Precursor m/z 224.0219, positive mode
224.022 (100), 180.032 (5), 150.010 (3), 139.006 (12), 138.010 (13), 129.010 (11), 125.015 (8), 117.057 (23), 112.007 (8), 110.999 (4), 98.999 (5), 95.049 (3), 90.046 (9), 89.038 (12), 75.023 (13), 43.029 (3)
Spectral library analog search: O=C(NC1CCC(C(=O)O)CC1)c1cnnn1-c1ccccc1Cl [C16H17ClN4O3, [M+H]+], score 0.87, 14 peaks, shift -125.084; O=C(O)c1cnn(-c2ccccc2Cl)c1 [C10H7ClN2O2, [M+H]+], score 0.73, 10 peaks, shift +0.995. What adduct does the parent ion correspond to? [M+H]+. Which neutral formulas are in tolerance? C9H6ClN3O2 (-1.0 ppm), C6H9NO6S (-1.9 ppm), C7H2FN5O3 (+2.0 ppm), C5H4F3N5S (+3.0 ppm), C7H10FNO2S2 (+4.1 ppm); 6 CHNOPSFCl formulas within 5 ppm. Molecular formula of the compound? C9H6ClN3O2. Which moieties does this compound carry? carboxylic acid, benzene ring, aryl chloride. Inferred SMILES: O=C(O)c1cnnn1-c1ccccc1Cl. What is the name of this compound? 1-(2-chlorophenyl)-1H-1,2,3-triazole-5-carboxylic acid. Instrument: Orbitrap ID-X, MSn scans merged into one pseudo-MS2. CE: stepped or merged NCE 20/40/45/60.
